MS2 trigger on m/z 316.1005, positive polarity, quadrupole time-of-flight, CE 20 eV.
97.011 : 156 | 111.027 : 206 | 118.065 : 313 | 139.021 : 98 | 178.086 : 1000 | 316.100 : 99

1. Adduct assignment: [M+H]+
2. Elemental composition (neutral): C17H17NO3S
3. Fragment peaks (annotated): 178.086 C10H12NO2+, 139.021 C7H7OS+, 118.065 C8H8N+, 111.027 C6H7S+, 97.011 C5H5S+
4. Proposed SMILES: COC(=O)C1CN(C(=O)CCc2ccsc2)c2ccccc21
5. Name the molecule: methyl 1-[3-(thiophen-3-yl)propanoyl]-2,3-dihydro-1H-indole-3-carboxylate
